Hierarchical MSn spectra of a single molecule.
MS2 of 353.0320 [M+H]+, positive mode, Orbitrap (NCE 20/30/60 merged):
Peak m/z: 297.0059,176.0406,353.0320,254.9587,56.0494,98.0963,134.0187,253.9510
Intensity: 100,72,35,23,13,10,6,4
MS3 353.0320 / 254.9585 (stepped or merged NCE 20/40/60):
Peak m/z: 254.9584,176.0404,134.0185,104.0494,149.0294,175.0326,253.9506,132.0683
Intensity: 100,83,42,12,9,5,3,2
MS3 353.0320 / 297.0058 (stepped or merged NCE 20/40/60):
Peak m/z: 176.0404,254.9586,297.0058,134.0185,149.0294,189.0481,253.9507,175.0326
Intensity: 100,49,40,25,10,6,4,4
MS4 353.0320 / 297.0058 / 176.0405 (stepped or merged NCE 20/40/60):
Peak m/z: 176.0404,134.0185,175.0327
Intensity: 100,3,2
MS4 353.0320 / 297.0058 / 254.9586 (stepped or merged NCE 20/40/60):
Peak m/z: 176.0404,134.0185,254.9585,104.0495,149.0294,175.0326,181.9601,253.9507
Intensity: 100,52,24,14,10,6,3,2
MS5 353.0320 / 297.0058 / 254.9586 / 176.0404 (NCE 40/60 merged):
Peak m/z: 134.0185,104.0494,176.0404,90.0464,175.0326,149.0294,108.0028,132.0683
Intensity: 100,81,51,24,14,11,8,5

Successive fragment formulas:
C15H18BrN2OS+, minus C6H10O gives C9H8BrN2S+
C15H18BrN2OS+, minus C3H4O gives C12H14BrN2S+, minus C3H6 gives C9H8BrN2S+
Based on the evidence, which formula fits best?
C15H17BrN2OS
What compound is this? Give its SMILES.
C(CC)N(C(=O)CC)c1nc(-c2cccc(Br)c2)cs1
